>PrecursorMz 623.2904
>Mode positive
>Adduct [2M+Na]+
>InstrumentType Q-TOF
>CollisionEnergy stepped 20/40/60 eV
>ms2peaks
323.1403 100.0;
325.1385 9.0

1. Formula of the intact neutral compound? C14H24N2O3S
